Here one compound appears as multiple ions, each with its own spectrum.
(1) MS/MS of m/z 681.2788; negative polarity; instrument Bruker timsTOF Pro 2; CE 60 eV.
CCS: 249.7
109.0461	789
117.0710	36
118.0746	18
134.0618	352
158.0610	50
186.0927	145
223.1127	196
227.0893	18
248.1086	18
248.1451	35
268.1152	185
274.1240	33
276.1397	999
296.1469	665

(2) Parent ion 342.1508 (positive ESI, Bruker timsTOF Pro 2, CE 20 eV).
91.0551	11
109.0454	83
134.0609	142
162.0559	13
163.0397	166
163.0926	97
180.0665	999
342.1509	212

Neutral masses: 341.1430 from 681.2788 as [2M-H]-, 341.1435 from 342.1508 as [M+H]+.
FORMULA	C20H20FNO3
FRAGMENTS	from the [2M-H]- precursor, 276.1397 C19H18NO-; 186.0927 C12H12NO-; 158.0610 C10H8NO-; 117.0710 C9H9-; 109.0461 C7H6F-
NAME	2-[3-({1-[(3-fluorophenyl)methyl]cyclobutyl}carbamoyl)phenyl]acetic acid
SMILES	c1(CC(=O)O)cccc(C(=O)NC2(Cc3cccc(F)c3)CCC2)c1
